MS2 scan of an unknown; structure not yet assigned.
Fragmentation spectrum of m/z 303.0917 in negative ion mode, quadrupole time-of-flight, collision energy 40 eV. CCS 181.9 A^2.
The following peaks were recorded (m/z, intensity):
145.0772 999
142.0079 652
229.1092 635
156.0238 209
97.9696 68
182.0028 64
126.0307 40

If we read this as [M-H]-, the neutral should be 303.0917 + 1.0073 = 304.0990 Da.
Taking C14H16N4O2S from the 51 candidates at 10 ppm (-1.4 ppm error, RDBE 9).
What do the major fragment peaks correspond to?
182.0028 C6H4N3O2S-, loss of C8H11N
156.0238 C5H6N3OS-, loss of C9H9NO
142.0079 C4H4N3OS-, loss of C10H11NO
Confirmed: Cc1ccc(NC(=O)CSc2nnc(C)c(O)n2)c(C)c1 (C14H16N4O2S).
